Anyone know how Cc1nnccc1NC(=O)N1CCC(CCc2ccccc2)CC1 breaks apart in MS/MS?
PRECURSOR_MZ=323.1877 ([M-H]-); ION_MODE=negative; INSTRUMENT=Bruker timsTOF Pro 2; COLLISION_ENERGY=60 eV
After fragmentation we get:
peaks:
  65.9973: 3
  82.0400: 4
  93.0082: 5
  106.0416: 3
  108.0563: 59
  118.0411: 11
  134.0364: 100
  149.0455: 4
